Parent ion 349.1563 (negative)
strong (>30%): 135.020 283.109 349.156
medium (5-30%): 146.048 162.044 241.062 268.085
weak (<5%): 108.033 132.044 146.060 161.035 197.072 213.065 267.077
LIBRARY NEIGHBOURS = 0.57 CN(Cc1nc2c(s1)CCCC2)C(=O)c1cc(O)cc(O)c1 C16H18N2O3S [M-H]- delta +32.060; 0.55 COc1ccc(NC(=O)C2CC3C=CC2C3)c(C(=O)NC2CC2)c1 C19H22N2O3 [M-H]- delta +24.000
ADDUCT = [M-H]-
FORMULA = C21H22N2O3
FRAGMENTS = 283.109 C16H15N2O3-, 241.062 C13H9N2O3-, 162.044 C8H6N2O2-, 146.048 C8H6N2O-, 135.020 C6H3N2O2-
RDBE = 12
GROUPS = amide; methoxy; benzene ring; pyridine
SMILES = O(c1ccc(NC(=O)C2CC3C=CC2C3)cn1)c1ccc(C)cc1OC
INSTRUMENT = Bruker timsTOF Pro 2
COLLISION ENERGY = stepped 20/40/60 eV
CCS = 197.9
